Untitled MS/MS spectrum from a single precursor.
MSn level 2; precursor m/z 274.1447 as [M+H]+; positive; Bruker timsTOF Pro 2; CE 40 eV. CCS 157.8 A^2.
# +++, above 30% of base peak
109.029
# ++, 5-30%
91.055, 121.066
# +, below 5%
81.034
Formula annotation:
C16H19NO3
Assigned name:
N-[3-(3-methoxyphenyl)propyl]-3-methylfuran-2-carboxamide
Inferred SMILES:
COc1cccc(CCCNC(=O)c2occc2C)c1
